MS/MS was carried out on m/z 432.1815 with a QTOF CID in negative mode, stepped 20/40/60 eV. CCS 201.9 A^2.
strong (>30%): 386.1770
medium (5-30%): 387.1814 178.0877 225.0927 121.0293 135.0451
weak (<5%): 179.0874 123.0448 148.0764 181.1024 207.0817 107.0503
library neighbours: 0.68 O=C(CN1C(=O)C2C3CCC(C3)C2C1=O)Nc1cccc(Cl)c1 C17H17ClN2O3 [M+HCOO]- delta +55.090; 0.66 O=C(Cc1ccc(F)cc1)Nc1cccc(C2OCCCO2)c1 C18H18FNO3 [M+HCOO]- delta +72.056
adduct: [M+HCOO]-
neutral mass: 387.1834
formula: C25H25NO3
fragments: 386.1770 C25H24NO3-, 178.0877 C10H12NO2-, 135.0451 C8H7O2-, 121.0293 C7H5O2-
smiles: C(C(=O)N1CCOC(c2cccc(O)c2)C1)C(c1ccccc1)c1ccccc1
